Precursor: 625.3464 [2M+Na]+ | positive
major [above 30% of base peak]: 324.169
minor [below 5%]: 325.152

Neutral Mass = 301.1790
Formula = C17H23N3O2
Instrument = Bruker timsTOF Pro 2
Collision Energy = stepped 20/40/60 eV
